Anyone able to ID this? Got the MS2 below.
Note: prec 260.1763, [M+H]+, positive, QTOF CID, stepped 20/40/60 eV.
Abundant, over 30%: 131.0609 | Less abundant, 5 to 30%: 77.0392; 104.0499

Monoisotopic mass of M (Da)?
259.1685
What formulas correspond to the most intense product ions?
131.0609 C8H7N2+; 77.0392 C6H5+
Loss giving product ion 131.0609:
C7H15NO
What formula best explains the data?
C15H21N3O
Which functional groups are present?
alcohol; secondary amine; benzene ring; imidazole
Predicted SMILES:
OCC1CCC(NCc2ccc3[nH]cnc3c2)CC1
